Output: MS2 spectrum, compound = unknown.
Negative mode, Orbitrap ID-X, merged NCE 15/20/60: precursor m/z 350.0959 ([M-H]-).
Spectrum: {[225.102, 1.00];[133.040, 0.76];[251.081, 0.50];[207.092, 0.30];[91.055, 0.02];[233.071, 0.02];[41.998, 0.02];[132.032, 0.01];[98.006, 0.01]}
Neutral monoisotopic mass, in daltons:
351.1041
What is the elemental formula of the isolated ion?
C19H16N3O2S-
Loss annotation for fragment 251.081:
C4H5NS
Which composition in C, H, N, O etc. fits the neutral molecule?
C19H17N3O2S
Translate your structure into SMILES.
Cc1ccccc1C(=O)Nc1ccccc1NC(=O)Nc1cccs1
